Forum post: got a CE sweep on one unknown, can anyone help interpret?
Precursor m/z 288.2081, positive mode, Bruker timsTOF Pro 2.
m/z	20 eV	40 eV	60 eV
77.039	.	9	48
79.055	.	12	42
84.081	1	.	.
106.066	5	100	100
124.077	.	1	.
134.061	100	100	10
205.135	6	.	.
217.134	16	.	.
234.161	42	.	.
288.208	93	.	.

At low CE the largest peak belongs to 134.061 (C8H8NO+); by high CE, 106.066 (C7H8N+) is largest.
adduct: [M+H]+
fragments: 234.161 C13H20N3O+, 217.134 C13H17N2O+, 134.061 C8H8NO+, 106.066 C7H8N+, 79.055 C6H7+, 77.039 C6H5+
formula: C17H25N3O
smiles: Cc1ccc(C(=O)N2CCC(NCC3CC3)CC2)c(C)n1
